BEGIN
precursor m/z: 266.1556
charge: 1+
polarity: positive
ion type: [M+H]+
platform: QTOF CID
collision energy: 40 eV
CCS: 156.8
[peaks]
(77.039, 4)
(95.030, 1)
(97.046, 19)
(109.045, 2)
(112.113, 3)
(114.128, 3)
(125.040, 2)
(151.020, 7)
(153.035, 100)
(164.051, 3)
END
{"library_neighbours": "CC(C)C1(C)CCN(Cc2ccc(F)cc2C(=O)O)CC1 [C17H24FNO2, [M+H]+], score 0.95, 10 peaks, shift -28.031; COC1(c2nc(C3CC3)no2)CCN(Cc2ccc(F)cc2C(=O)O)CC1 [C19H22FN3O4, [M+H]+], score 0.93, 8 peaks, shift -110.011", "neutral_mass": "265.1478", "formula": "C15H20FNO2", "smiles": "CC1CCN(Cc2ccc(F)cc2C(=O)O)C(C)C1"}
